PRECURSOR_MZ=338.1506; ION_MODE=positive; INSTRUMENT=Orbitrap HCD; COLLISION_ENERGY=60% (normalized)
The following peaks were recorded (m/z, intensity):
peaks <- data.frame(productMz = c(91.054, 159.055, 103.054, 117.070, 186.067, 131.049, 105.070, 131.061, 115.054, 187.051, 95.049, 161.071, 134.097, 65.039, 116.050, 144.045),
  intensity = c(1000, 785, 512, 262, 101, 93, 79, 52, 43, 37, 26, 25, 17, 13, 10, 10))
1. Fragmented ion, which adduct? [M+H]+
2. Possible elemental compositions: C14H22F3N3OS (-0.7 ppm), C12H24F4NO3P (+1.0 ppm), C19H19N3O3 (+2.0 ppm), C8H22ClF2N7O3 (-2.2 ppm), C16H23ClF3NO (+3.8 ppm); 27 CHNOPSFCl formulas within 5 ppm
3. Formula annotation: C19H19N3O3
4. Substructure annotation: amide, alcohol, benzene ring
5. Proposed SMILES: O=C(Cc1n[nH]c(=O)c2ccccc12)NC(CO)Cc1ccccc1
